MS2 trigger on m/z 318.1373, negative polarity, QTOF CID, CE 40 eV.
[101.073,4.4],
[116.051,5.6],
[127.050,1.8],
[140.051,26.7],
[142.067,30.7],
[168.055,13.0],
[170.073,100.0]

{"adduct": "[M-H]-", "formula": "C15H18FN5O2", "smiles": "CC(=O)NCCNC(=O)Nc1ccnn1Cc1ccccc1F"}
